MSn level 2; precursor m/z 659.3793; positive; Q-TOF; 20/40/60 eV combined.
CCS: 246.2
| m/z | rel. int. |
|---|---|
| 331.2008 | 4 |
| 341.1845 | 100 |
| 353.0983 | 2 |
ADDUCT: [2M+Na]+
FORMULA: C18H26N2O3
FRAGMENTS: 341.1845 C18H26N2NaO3+
